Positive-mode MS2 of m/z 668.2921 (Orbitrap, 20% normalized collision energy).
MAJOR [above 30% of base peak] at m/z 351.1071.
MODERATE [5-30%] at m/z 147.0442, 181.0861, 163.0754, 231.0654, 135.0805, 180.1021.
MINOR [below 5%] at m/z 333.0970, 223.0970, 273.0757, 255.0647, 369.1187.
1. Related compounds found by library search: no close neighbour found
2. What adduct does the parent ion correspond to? [M+NH4]+
3. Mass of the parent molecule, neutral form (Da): 650.2575
4. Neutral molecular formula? C32H42O14
5. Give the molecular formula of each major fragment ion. 351.1071 C17H19O8+; 181.0861 C10H13O3+; 147.0442 C9H7O2+
6. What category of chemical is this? Terpene glycosides
7. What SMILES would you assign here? CC(=O)OCC1(O)CCC2C(COC3OC(CO)C(O)C(O)C3OC(=O)C=Cc3ccc(O)cc3)=COC(OC(=O)CC(C)C)C21
